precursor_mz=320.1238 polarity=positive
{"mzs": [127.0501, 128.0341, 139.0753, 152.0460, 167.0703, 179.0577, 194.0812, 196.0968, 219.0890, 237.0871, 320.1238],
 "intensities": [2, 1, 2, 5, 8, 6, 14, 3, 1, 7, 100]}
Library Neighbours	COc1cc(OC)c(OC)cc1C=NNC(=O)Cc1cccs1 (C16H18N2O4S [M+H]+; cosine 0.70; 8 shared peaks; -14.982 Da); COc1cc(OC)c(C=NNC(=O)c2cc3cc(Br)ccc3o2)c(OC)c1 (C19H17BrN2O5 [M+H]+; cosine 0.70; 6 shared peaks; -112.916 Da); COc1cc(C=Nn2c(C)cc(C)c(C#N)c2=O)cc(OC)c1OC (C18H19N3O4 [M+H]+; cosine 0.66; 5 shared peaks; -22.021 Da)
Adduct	[M+H]+
Formula	C15H17N3O5
Precursor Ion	C15H18N3O5+
Name	5-methyl-N'-(2,4,5-trimethoxybenzylidene)-3-isoxazolecarbohydrazide
Smiles	COc1cc(OC)c(OC)cc1C=NNC(=O)c1cc(C)on1
Instrument	Orbitrap ID-X
Collision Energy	20% (normalized)
